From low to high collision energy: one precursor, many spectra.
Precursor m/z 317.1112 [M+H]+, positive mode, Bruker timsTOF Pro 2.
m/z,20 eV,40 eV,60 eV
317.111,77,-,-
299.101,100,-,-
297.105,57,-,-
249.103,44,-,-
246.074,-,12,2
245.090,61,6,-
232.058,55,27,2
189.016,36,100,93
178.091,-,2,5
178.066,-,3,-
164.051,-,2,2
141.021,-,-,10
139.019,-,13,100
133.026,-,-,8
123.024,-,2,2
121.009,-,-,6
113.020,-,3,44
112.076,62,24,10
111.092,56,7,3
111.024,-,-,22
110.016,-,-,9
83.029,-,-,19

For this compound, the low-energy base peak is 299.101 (C14H14F3N2O2+) and the high-energy base peak is 139.019 (C7H4FO2+).
Question: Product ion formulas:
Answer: 299.101 C14H14F3N2O2+, 297.105 C14H15F2N2O3+, 249.103 C13H14FN2O2+, 246.074 C11H11F3NO2+, 245.090 C11H12F3N2O+, 232.058 C10H9F3NO2+, 189.016 C8H4F3O2+, 141.021 C9H3NO+
Question: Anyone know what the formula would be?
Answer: C14H15F3N2O3
Question: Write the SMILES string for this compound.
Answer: CN1CCN(C(=O)c2cc(OC(F)F)ccc2F)CCC1=O
